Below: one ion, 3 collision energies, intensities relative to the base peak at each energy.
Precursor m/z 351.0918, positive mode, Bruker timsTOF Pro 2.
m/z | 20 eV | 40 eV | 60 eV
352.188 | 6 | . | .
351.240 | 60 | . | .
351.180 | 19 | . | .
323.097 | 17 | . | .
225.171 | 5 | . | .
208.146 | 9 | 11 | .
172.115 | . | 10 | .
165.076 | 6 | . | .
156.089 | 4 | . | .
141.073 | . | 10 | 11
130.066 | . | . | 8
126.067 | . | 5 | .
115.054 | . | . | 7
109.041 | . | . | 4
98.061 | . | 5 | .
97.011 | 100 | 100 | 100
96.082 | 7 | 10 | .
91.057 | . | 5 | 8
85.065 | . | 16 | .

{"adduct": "[M+H-NH3]+", "fragments": "323.097 C17H15N4OS+; 97.011 C5H5S+", "formula": "C18H17N5O2S", "smiles": "NC(=O)C1Cc2ccccc2CN1C(=O)c1cn(Cc2cccs2)nn1"}
